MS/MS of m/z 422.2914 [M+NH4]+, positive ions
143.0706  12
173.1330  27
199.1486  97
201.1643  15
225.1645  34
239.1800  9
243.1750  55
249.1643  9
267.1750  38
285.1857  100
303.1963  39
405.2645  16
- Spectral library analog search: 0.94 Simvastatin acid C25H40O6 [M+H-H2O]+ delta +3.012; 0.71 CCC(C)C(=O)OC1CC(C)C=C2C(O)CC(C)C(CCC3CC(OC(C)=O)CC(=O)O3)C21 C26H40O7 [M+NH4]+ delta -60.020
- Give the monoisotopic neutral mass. 404.2563
- Candidate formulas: C21H37FO6 (+0.4 ppm), C25H40S2 (+1.1 ppm), C17H36N6O3S (+1.5 ppm), C20H32F4N4 (+3.1 ppm), C24H36O5 (+3.2 ppm); 21 CHNOPSFCl formulas within 5 ppm
- What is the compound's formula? C24H36O5
- Formula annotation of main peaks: 405.2645 C24H37O5+; 303.1963 C19H27O3+; 285.1857 C19H25O2+; 267.1750 C19H23O+; 243.1750 C17H23O+; 225.1645 C17H21+; 199.1486 C15H19+; 173.1330 C13H17+
- Rings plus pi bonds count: 7
- Compound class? Lactones / Delta valerolactones
- Biosynthesis-based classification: Polyketides; Cyclic polyketides
- Structure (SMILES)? CCC(C)C(=O)OC1CC(C)C=C2C=CC(C)C(CCC3CC(O)CC(=O)O3)C21
- Proper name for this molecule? lovastatin
- Instrument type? Orbitrap ID-X
- Which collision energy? NCE 15%
